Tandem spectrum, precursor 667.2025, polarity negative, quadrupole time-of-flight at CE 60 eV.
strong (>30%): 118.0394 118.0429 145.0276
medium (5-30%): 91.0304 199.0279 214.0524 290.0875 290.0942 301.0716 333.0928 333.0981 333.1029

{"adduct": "[2M-H]-", "formula": "C16H13F3N4O", "smiles": "CC(NC(=O)c1ccc2nncn2c1)c1cccc(C(F)(F)F)c1"}
